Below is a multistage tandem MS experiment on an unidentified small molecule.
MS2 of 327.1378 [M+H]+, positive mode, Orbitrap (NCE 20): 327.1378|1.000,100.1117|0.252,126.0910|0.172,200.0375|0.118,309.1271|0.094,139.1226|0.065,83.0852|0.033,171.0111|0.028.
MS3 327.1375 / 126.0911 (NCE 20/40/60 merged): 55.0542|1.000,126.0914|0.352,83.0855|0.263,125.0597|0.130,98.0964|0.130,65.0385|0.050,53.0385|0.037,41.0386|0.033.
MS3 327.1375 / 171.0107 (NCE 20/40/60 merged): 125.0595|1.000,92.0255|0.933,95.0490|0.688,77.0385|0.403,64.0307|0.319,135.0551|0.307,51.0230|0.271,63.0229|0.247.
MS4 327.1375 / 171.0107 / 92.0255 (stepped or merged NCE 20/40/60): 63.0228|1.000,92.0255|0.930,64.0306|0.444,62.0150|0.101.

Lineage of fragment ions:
C15H23N2O4S+, minus C8H11NO3S gives C7H12NO+
C15H23N2O4S+, minus C8H16N2O gives C7H7O3S+, minus CH3O2S gives C6H4O+
1. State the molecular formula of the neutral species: C15H22N2O4S
2. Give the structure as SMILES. COc1cccc(S(=O)(=O)NCC(=O)N2CCCCC2C)c1
3. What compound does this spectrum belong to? 3-methoxy-N-[2-(2-methyl-1-piperidinyl)-2-oxoethyl]benzenesulfonamide
